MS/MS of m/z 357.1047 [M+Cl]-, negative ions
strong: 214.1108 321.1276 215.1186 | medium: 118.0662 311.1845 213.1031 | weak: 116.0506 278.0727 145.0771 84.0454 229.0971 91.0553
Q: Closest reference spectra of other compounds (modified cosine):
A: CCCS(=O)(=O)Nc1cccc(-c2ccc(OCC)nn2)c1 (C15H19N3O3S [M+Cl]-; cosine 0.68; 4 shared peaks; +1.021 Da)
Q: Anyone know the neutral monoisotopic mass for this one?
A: 322.1351
Q: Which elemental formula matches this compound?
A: C16H22N2O3S
Q: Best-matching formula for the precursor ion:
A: C16H22ClN2O3S-
Q: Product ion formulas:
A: 321.1276 C16H21N2O3S-; 215.1186 C13H15N2O-; 214.1108 C13H14N2O-
Q: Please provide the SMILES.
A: c1(NS(=O)(=O)C(C)C)ccc2c(c1)CN(C(=O)C1CC1)CC2
Q: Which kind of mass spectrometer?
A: Orbitrap ID-X, MSn scans merged into one pseudo-MS2
Q: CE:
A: stepped or merged NCE 15/20/40/60
